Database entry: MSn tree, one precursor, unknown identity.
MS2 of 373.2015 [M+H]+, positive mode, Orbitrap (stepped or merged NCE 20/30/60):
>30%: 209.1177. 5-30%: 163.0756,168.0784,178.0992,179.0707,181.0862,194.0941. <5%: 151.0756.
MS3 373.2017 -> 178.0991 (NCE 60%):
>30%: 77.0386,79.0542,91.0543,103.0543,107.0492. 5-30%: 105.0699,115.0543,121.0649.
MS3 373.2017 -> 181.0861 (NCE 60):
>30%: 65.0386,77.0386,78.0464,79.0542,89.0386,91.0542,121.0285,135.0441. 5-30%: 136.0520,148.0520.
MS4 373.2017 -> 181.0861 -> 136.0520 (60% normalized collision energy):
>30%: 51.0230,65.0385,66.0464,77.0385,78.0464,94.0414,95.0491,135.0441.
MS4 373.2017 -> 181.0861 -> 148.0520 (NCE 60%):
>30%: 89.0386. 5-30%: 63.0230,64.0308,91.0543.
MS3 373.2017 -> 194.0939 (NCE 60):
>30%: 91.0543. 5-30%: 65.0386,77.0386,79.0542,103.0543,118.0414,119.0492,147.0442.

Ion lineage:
C22H29O5+ -(C11H15O3)-> C11H14O2+
C22H29O5+ -(C12H16O2)-> C10H13O3+ -(C2H5O)-> C8H8O2+
C22H29O5+ -(C12H16O2)-> C10H13O3+ -(CH5O)-> C9H8O2+
C22H29O5+ -(C11H15O2)-> C11H14O3+
1. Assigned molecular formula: C22H28O5
2. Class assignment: Benzene and substituted derivatives / Phenylpropanes
3. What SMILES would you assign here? C(c1cc(OC)c(OC)c(OC)c1)C(C)Oc1ccc(CC=C)cc1OC
